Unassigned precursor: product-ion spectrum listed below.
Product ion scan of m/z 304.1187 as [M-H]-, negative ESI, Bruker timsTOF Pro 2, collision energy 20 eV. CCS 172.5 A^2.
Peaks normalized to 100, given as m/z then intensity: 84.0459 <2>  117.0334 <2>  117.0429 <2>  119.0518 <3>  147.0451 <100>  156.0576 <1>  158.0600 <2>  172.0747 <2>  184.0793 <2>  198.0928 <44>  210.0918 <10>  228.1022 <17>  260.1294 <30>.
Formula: C16H19NO5
Smiles: COCC1COCCN1Cc1c(C(=O)O)oc2ccccc12
Name: 3-{[3-(methoxymethyl)morpholin-4-yl]methyl}-1-benzofuran-2-carboxylic acid
